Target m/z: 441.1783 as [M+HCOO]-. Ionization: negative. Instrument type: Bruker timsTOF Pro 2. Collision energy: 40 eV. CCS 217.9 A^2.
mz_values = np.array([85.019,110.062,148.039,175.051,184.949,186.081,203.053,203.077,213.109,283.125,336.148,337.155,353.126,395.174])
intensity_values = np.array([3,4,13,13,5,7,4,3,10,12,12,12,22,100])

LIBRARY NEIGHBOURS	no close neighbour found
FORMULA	C21H24N4O4
GROUPS	amide, benzene ring, pyrrolidine
SMILES	CC(C)c1cc(C(=O)N2CC3CN(C(=O)c4cccc(C(N)=O)c4)CC3C2)on1
